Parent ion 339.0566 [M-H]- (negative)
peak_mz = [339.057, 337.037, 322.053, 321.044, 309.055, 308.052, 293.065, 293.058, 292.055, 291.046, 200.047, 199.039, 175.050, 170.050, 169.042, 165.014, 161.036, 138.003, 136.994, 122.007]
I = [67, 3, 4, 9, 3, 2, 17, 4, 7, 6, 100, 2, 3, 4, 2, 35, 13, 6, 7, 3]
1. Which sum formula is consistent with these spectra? C16H12N4O3S
2. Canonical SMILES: Cc1cc2c(=O)[nH]c(Cc3c[nH]c4ccc([N+](=O)[O-])cc34)nc2s1
3. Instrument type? Bruker timsTOF Pro 2
4. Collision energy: 40 eV
5. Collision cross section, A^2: 181.4
